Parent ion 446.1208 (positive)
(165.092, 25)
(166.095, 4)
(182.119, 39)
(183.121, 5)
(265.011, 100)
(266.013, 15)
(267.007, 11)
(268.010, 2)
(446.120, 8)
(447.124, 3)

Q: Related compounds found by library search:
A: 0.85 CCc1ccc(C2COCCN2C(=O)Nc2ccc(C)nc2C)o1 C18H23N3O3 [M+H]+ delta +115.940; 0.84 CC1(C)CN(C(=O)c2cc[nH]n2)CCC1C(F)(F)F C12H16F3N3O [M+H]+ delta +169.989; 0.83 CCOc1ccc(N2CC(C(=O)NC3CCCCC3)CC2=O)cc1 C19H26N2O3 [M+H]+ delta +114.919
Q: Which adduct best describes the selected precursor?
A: [M+H]+
Q: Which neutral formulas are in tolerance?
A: C21H23N3O4S2 (+1.2 ppm), C15H23Cl2F6N3O (+2.9 ppm), C26H21Cl2N3 (+5.1 ppm), C14H23F3N5O4PS (-5.7 ppm), C11H25F2N3O11S (-9.6 ppm); 265 CHNOPSFCl formulas within 10 ppm
Q: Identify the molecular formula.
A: C21H23N3O4S2
Q: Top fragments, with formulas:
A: 182.119 C10H16NO2+; 165.092 C10H13O2+
Q: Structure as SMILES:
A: COc1ccc(CCNC(=O)CSc2nc3sc4c(c3c(=O)[nH]2)CCC4)cc1OC
Q: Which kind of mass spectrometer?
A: Bruker timsTOF Pro 2
Q: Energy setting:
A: 20 eV
Q: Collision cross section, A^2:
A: 190.4
